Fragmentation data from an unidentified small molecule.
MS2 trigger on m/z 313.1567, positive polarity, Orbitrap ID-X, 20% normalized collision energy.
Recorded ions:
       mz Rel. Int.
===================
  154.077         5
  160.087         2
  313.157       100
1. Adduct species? [M+H]+
2. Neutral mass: 312.1499
3. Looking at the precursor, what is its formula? C16H18FN6+
4. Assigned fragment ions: 154.077 C7H9FN3+
5. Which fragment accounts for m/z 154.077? C7H9FN3+
6. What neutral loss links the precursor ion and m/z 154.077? C9H9N3
7. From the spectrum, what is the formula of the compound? C16H17FN6
8. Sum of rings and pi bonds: 11
9. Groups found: benzene ring, piperazine, imidazole, pyrimidine, aryl fluoride
10. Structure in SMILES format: Cc1ncnc(N2CCN(c3nc4ccccc4[nH]3)CC2)c1F
